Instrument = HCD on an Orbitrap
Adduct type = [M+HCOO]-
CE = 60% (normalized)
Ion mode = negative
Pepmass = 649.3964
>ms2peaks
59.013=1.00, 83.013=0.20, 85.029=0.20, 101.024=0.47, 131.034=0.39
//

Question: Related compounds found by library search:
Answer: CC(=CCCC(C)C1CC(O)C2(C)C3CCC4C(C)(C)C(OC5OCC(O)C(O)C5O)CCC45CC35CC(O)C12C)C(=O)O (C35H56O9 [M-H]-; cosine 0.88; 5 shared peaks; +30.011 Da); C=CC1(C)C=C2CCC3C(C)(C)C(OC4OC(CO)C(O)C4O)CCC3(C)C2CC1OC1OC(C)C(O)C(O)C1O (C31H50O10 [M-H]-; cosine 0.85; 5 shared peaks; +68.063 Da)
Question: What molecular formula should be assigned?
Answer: C35H56O8
Question: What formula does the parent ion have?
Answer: C36H57O10-
Question: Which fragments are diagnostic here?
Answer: 59.013 = acetate or sugar cross-ring ion
Question: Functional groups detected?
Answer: carboxylic acid; alcohol; glycoside
Question: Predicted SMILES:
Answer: CC1CCC2(C(=O)O)CCC3(C)C(=CCC4C5(C)CCC(OC6OCC(O)C(O)C6O)C(C)(C)C5CCC43C)C2C1(C)O
Question: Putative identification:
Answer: ziyuglycoside II
Question: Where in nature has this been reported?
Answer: Sanguisorba officinalis
